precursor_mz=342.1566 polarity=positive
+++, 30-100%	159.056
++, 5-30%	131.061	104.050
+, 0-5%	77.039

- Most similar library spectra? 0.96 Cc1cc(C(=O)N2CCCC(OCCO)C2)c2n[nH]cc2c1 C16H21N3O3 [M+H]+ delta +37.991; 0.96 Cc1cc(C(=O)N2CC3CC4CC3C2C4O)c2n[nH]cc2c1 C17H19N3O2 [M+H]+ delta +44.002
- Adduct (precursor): [M+H]+
- Formula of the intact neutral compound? C17H19N5O3
- Give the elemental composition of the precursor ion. C17H20N5O3+
- Canonical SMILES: Cc1cc(C(=O)N2CC(C)OC(c3nnc(C)o3)C2)c2n[nH]cc2c1
- MS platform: Bruker timsTOF Pro 2
- Collision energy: 40 eV
- Collision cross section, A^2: 176.6
